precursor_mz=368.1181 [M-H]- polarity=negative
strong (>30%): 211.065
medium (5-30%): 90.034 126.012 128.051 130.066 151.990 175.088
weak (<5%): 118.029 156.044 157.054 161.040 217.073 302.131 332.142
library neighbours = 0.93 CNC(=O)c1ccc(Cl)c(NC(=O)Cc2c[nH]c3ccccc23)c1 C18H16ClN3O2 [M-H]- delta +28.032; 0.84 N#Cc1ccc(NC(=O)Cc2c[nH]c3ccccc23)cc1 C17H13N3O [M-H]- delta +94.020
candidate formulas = C10H23N7O4S2 (+0.2 ppm), C20H20ClN3O2 (+2.6 ppm), C16H26Cl2FNO3 (-5.4 ppm), C14H27NO6S2 (-7.1 ppm); 92 CHNOPSFCl formulas within 10 ppm
formula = C20H20ClN3O2
fragments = 211.065 C10H12ClN2O-; 130.066 C9H8N-; 128.051 C9H6N-; 126.012 C6H5ClN-; 90.034 C6H4N-
smiles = CC(C)NC(=O)c1ccc(Cl)c(NC(=O)Cc2c[nH]c3ccccc23)c1
instrument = Bruker timsTOF Pro 2
collision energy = 40 eV
ccs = 181.2
